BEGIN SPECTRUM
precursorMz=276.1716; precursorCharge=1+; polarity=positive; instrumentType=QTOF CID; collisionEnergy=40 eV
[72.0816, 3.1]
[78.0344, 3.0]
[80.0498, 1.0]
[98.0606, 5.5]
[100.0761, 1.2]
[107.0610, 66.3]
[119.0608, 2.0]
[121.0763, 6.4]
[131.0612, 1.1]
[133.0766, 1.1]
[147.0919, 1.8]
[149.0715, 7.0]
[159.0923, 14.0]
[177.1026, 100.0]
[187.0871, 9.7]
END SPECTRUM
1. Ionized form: [M+H]+
2. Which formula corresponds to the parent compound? C15H21N3O2
3. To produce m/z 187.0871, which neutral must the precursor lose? C4H11NO
4. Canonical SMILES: O=C(N1CCCC1)C1(O)CCCN(c2ccccn2)C1
